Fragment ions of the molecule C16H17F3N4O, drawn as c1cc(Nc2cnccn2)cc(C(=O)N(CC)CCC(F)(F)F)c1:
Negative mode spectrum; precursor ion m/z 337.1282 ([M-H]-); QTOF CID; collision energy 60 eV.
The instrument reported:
- big peaks: 94.042 [C4H4N3-]	168.058	169.066
- mid-size peaks: 90.035 [C6H4N-]	116.051 [C8H6N-]	141.045 [C9H5N2-]	193.054	195.068 [C11H7N4-]	196.087	223.063 [C12H7N4O-]	225.078 [C12H9N4O-]	239.093 [C13H11N4O-]	253.111 [C14H13N4O-]
- small peaks: 117.046	141.051	143.060 [C9H7N2-]	166.040	198.065	234.068 [C14H8N3O-]	261.078
Collision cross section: 175.4
